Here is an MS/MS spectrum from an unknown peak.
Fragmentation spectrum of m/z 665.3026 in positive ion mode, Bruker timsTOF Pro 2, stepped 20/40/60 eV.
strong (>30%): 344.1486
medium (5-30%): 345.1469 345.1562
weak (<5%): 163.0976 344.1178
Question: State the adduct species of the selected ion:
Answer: [2M+Na]+
Question: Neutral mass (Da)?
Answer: 321.1576
Question: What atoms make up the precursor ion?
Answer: C34H46N2NaO10+
Question: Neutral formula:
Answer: C17H23NO5
Question: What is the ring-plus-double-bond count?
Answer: 7
Question: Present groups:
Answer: amide, methoxy
Question: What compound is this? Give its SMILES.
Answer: CCOC1CC(N(C)C(=O)c2cc(=O)c(OC)co2)C12CCC2
